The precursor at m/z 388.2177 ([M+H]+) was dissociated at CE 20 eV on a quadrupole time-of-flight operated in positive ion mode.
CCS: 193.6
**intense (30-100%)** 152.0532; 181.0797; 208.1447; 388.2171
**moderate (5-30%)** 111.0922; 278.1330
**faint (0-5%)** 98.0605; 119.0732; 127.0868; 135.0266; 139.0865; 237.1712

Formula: C20H29N5OS
Smiles: c1(C2C(CNCc3cnc(C4CCC4)s3)CC(=O)N2C)c(C)nn(C)c1C
